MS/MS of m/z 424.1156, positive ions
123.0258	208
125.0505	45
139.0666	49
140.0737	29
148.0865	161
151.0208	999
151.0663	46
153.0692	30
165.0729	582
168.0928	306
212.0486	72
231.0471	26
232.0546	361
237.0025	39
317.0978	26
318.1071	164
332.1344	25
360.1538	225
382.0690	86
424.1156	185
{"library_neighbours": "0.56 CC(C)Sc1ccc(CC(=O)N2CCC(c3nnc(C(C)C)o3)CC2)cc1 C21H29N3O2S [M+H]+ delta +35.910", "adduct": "[M+H]+", "candidate_formulas": "C19H22FN3O3S2 (-0.8 ppm), C16H19Cl2N9O (-1.5 ppm), C14H23ClN5O6P (+2.1 ppm), C14H17N9O5S (+2.3 ppm); 103 CHNOPSFCl formulas within 5 ppm", "formula": "C19H22FN3O3S2", "precursor_ion": "C19H23FN3O3S2+", "fragments": "360.1538 C19H23FN3OS+; 318.1071 C16H17FN3OS+; 232.0546 C8H11FN3O2S+; 168.0928 C8H11FN3+; 165.0729 C10H13S+; 151.0208 C8H7OS+; 148.0865 C8H10N3+; 123.0258 C7H7S+", "neutral_losses": "O2S (sulfur dioxide) to 360.1538", "rdbe": "10", "smiles": "CC(C)Sc1ccc(CC(=O)Nc2cc3c(cc2F)N(C)S(=O)(=O)N3C)cc1", "instrument": "Orbitrap ID-X", "collision_energy": "30% (normalized)"}
